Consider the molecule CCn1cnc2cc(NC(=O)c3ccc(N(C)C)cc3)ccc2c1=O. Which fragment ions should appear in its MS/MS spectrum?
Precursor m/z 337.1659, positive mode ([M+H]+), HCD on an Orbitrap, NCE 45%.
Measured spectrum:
dominant (30-100%): [148.0755]
intermediate (5-30%): [122.0963, 337.1655, 163.0500, 191.0814, 309.1346]
